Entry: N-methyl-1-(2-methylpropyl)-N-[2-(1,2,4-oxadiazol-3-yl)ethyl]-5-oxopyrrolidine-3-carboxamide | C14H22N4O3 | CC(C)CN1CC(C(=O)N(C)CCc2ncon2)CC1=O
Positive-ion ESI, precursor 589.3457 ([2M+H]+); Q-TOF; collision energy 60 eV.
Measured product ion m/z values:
84.046 4 C4H6NO+
86.097 100 C5H12N+
100.088 3 C4H10N3+
128.083 13 C5H10N3O+
140.106 6 C8H14NO+
164.084 2
167.081 2 C8H11N2O2+
182.094 8 C8H12N3O2+
210.088 93 C9H12N3O3+
252.172 7 C13H22N3O2+
295.176 12 C14H23N4O3+
CCS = 236.8
